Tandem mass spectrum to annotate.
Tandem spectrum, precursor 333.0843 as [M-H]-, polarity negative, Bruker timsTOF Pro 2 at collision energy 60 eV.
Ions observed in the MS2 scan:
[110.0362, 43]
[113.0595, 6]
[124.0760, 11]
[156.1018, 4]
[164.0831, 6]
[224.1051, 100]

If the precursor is [M-H]-, then M = 333.0843 + 1.0073 = 334.0916 Da.
Mass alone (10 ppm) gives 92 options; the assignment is C12H16F2N4O3S, error +1.4 ppm, RDBE 6.
MS2 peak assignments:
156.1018 C8H14NO2-, loss of C4HF2N3OS
124.0760 C7H10NO-, loss of C5H5F2N3O2S
113.0595 C6H9O2-, loss of C6H6F2N4OS
The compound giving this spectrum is methyl (3S,4S)-1-{[5-(difluoromethyl)-1,3,4-thiadiazol-2-yl]carbamoyl}-3,4-dimethylpyrrolidine-3-carboxylate, C12H16F2N4O3S, SMILES COC(=O)C1(C)CN(C(=O)Nc2nnc(C(F)F)s2)CC1C.
